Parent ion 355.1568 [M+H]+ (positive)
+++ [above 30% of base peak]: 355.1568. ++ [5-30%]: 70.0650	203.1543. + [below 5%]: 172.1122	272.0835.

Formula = C21H23ClN2O
Fragments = 272.0835 C16H15ClNO+, 203.1543 C13H19N2+, 70.0650 C4H8N+
Smiles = Cc1ccc2c(c1)C1CN(C)CCC1N2C(=O)Cc1ccc(Cl)cc1
Instrument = Orbitrap ID-X
Collision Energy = 20% (normalized)
